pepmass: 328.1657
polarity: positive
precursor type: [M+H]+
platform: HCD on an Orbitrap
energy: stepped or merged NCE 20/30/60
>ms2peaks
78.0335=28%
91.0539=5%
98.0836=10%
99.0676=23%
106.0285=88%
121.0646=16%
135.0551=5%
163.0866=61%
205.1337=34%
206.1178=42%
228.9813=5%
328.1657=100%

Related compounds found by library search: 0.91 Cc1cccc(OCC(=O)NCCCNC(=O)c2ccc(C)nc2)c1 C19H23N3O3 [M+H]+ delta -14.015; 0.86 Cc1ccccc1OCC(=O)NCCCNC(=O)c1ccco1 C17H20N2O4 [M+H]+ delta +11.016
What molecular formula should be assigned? C18H21N3O3
PRECURSOR_FORMULA: C18H22N3O3+
double_bond_equivalents: 10
Key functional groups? amide, benzene ring, pyridine
Annotated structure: Cc1ccc(OCC(=O)NCCCNC(=O)c2cccnc2)cc1
